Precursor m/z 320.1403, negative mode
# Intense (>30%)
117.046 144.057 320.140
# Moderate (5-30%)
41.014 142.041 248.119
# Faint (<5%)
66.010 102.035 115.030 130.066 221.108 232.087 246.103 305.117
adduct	[M-H]-
candidate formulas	C19H19N3O2 (-0.5 ppm), C10H21FN7O2P (-0.8 ppm), C14H20ClN7 (+2.2 ppm), C16H20FN3O3 (-4.0 ppm); 18 CHNOPSFCl formulas within 5 ppm
formula	C19H19N3O2
neutral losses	CH3 (a methyl radical) to 305.117
name	ethyl 4-[(1-phenylethyl)amino]quinazoline-2-carboxylate
smiles	CCOC(=O)c1nc(NC(C)c2ccccc2)c2ccccc2n1
instrument	Orbitrap ID-X, MSn scans merged into one pseudo-MS2
collision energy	merged NCE 20/40/45/60
